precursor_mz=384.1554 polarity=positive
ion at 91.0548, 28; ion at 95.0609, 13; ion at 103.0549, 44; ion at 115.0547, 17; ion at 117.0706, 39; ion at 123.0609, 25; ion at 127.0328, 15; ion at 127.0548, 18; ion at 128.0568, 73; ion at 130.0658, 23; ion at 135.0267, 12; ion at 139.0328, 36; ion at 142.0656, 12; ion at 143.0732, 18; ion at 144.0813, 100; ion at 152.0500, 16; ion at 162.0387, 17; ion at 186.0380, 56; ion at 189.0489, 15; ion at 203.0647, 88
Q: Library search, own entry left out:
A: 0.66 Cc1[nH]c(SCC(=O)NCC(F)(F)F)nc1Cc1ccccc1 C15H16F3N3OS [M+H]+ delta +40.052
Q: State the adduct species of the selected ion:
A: [M+H]+
Q: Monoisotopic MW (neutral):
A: 383.1468
Q: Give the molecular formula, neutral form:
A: C21H22FN3OS
Q: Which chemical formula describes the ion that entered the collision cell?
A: C21H23FN3OS+
Q: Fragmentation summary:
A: 152.0500 C11H6N+; 144.0813 C10H10N+; 143.0732 C10H9N+; 139.0328 C6H7N2S+; 123.0609 C8H8F+
Q: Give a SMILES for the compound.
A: c1ccc(Cc2nc(SCC(=O)NCCc3ccccc3F)[nH]c2C)cc1
Q: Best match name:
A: 2-[(4-benzyl-5-methyl-1H-imidazol-2-yl)sulfanyl]-N-[2-(2-fluorophenyl)ethyl]acetamide
Q: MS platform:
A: Bruker timsTOF Pro 2
Q: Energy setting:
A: 60 eV
Q: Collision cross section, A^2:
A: 194.1
